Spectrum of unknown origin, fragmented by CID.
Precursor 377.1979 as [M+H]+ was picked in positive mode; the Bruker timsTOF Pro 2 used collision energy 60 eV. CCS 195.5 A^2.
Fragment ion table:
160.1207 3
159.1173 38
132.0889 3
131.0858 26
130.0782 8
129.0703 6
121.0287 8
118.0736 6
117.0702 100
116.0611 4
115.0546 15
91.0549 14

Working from [M+H]+: M = 377.1979 - 1.0073 = 376.1906 Da.
Of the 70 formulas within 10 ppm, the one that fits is C22H24N4O2 (+1.9 ppm, RDBE 13).
Observed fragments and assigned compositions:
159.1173 C12H15+, loss of C10H10N4O2
131.0858 C10H11+, loss of C12H14N4O2
117.0702 C9H9+, loss of C13H16N4O2
115.0546 C9H7+, loss of C13H18N4O2
91.0549 C7H7+, loss of C15H18N4O2; benzyl/tropylium
Putative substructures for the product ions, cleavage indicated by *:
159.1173 *C(C)c1ccc2c(c1)CCCC2
131.0858 *c1ccc2c(c1)CCCC2
This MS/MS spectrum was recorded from CC(NC(=O)CCn1nnc2ccccc2c1=O)c1ccc2c(c1)CCCC2, which has the formula C22H24N4O2.
